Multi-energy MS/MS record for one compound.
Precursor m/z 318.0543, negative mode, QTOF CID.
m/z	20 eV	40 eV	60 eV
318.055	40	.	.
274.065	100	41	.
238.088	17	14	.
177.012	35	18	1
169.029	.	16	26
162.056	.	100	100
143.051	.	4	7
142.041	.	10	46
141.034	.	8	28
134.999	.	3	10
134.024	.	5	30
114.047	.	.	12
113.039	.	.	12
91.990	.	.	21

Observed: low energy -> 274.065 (C15H13ClNO2-) base peak; high energy -> 162.056 (C9H8NO2-) base peak.
Q: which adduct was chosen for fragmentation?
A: [M-H]-
Q: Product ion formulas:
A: 274.065 C15H13ClNO2-; 238.088 C15H12NO2-; 177.012 C10H6ClO-; 169.029 C11H5O2-; 162.056 C9H8NO2-; 141.034 C10H5O-; 134.024 C7H4NO2-; 114.047 C9H6-
Q: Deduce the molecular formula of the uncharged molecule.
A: C16H14ClNO4
Q: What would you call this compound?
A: 1-[5-(2-chlorophenyl)furan-2-carbonyl]pyrrolidine-2-carboxylic acid
Q: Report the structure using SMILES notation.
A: O=C(O)C1CCCN1C(=O)c1ccc(-c2ccccc2Cl)o1
